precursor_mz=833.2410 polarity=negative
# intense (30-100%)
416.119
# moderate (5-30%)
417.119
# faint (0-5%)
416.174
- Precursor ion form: [2M-H]-
- Theoretical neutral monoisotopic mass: 417.1259
- Anyone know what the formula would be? C22H19N5O2S
- Which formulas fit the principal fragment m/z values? 416.119 C22H18N5O2S-
- MS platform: Bruker timsTOF Pro 2
- Energy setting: 40 eV
- Collision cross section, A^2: 281.6
